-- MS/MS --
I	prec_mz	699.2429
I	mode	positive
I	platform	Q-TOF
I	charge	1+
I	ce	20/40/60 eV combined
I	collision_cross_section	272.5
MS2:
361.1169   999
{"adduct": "[2M+Na]+", "formula": "C19H18N2O4", "fragments": "361.1169 C19H18N2NaO4+"}
